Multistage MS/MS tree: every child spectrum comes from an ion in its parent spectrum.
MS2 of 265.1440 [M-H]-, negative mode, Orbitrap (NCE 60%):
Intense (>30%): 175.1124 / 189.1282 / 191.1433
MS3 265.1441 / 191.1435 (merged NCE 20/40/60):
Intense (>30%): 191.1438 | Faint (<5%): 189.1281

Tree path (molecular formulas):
C15H21O4-, minus C2H2O3 gives C13H19O-
Elemental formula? C15H22O4. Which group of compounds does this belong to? Prenol lipids / Diterpenoids. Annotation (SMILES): O=C1CC2C3CCC(C(=O)O)C2(CC3(C)CO)C1C.
